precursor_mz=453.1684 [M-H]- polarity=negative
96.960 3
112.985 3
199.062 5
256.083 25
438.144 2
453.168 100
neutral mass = 454.1753
candidate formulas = C18H27F4N4O3P (0.0 ppm), C19H35ClF4OS2 (+0.6 ppm), C25H22N6O3 (+0.7 ppm), C14H33ClF2N6O2S2 (-1.4 ppm), C16H34Cl2F2N4O2S (+2.0 ppm); 120 CHNOPSFCl formulas within 5 ppm
formula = C25H22N6O3
fragments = 256.083 C12H10N5O2-; 199.062 C10H7N4O-
rdbe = 18
smiles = Cc1nc(-c2ccc(NC(=O)CN3C(=O)NC(C)(c4ccc5ccccc5c4)C3=O)cc2)n[nH]1
instrument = Orbitrap ID-X
collision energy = NCE 20
